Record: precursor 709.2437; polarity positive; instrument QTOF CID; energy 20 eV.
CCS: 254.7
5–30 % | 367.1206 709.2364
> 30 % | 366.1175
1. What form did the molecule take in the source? [2M+Na]+
2. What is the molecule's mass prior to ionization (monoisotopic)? 343.1267
3. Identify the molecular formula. C17H18FN5S
4. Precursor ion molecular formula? C34H36F2N10NaS2+
